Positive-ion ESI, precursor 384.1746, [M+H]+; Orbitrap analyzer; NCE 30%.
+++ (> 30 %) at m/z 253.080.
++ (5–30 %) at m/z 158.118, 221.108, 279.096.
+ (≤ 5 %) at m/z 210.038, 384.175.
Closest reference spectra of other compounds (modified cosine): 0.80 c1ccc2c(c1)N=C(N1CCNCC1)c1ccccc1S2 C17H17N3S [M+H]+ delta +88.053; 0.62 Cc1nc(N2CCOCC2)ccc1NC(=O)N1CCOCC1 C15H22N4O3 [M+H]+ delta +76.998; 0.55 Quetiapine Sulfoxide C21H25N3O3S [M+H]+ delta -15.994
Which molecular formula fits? C21H25N3O2S
Fragmentation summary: 279.096 C17H15N2S+, 253.080 C15H13N2S+, 221.108 C15H13N2+, 158.118 C8H16NO2+
Which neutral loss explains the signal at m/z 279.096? C4H11NO2
Which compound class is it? Dibenzothiazepines
Name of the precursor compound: quetiapine
Structure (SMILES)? OCCOCCN1CCN(C2=Nc3ccccc3Sc3ccccc32)CC1
